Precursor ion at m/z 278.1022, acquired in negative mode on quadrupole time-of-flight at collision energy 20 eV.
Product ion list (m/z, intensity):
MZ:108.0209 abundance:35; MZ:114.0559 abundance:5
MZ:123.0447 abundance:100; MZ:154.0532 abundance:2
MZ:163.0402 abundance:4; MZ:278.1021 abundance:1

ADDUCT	[M-H]-
NEUTRAL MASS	279.1107
FORMULA	C14H17NO5
SMILES	COc1ccccc1OCC(=O)N(CC(=O)O)C1CC1
